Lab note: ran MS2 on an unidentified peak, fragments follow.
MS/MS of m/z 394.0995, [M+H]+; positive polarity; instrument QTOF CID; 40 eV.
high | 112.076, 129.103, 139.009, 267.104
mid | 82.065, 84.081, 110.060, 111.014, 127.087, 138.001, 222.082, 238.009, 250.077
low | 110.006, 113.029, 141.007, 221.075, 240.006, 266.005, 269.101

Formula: C18H20ClN3O3S
Smiles: Clc1ccc(OCc2nc(CC(=O)N3CCC(C(N)=O)CC3)cs2)cc1
